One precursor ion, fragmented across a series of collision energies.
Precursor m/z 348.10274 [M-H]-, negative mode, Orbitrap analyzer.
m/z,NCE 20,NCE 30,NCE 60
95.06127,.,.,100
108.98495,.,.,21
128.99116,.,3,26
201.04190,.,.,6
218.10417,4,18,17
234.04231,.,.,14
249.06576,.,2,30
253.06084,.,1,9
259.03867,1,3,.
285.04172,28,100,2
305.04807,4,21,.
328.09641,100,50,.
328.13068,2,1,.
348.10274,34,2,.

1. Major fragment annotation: 328.09641 C16H15ClN5O-; 305.04807 C13H9ClFN5O-; 285.04172 C13H8ClN5O-; 249.06576 C13H7N5O-; 218.10417 C10H12N5O-; 128.99116 C6H3ClF-; 108.98495 C6H2Cl-
2. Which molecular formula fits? C16H17ClFN5O
3. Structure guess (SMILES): CC(C)C(Nc1nc2c(cnn2C)c(=O)[nH]1)c1ccc(Cl)cc1F
